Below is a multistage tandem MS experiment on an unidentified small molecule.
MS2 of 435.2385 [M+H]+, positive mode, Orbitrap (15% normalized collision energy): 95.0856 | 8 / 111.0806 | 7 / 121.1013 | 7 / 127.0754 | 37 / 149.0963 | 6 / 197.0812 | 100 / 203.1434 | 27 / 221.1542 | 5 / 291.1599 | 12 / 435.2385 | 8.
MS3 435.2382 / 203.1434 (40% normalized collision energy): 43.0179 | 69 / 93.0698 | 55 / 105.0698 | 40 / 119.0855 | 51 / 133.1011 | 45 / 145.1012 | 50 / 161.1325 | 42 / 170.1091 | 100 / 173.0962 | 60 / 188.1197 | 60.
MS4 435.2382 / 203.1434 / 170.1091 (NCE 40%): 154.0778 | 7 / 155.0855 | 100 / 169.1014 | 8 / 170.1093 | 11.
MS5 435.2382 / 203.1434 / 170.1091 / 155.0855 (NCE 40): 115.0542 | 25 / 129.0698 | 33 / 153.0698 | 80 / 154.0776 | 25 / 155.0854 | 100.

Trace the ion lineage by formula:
C24H35O7+, minus C10H16O6 gives C14H19O+, minus CH5O gives C13H14+, minus CH3 gives C12H11+
{"formula": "C24H34O7", "class": "Fatty Acyls / Fatty alcohols", "np_class": "Polyketides; Linear polyketides; Open-chain polyketides", "smiles": "COc1c(C)c(C(C)(O)C(O)C(C)=CC(C)=CC2(C)OC(C)C3(C)OC23)oc(=O)c1C", "name": "Verrucosidinol"}
